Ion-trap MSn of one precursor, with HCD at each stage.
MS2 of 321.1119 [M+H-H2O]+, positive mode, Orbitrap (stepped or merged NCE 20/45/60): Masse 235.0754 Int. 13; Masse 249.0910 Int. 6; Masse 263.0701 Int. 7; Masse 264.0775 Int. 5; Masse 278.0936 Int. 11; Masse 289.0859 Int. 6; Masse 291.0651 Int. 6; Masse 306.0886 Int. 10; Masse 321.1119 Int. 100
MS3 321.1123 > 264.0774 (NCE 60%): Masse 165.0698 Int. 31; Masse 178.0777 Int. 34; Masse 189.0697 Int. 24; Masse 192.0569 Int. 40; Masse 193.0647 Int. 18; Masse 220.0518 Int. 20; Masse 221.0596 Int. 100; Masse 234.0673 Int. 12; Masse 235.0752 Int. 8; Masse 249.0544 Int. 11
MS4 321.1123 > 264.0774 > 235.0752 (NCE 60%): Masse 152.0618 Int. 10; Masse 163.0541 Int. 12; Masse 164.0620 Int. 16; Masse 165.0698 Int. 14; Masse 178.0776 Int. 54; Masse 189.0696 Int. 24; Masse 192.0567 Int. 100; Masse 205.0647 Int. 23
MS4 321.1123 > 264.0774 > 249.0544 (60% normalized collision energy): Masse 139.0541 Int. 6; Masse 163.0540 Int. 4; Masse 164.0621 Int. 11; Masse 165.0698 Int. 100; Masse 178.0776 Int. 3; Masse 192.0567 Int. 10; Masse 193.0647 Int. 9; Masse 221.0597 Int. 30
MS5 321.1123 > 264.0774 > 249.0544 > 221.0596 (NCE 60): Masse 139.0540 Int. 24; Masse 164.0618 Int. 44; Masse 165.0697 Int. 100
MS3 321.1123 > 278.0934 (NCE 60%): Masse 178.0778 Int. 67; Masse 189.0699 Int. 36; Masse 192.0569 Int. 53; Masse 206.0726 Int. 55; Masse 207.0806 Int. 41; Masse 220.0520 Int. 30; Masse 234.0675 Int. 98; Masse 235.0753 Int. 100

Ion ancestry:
C20H17O4+ -(C3H5O)-> C17H12O3+ -(CHO)-> C16H11O2+
C20H17O4+ -(C3H5O)-> C17H12O3+ -(CH3)-> C16H9O3+ -(CO)-> C15H9O2+
C20H17O4+ -(C2H3O)-> C18H14O3+
Formula	C20H18O5
Smiles	COc1ccc2oc(C(O)c3c(C)oc4ccc(OC)cc34)cc2c1
Name	(5-methoxy-1-benzofuran-2-yl)(5-methoxy-2-methyl-1-benzofuran-3-yl)methanol
